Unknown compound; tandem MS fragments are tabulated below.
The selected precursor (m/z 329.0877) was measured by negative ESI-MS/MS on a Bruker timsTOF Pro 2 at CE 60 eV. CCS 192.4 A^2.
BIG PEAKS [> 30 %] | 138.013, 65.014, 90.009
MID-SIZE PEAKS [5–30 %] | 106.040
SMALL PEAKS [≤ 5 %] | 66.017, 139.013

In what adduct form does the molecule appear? [M-H]-
Monoisotopic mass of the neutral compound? 330.0951
Which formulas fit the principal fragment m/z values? 138.013 C5H4N3S-, 65.014 C3HN2-
What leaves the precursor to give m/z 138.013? C11H10FNO
So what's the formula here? C16H15FN4OS
Please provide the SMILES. c1(C#N)c(C)nsc1NC(=O)NC1CC(c2ccc(F)cc2)C1
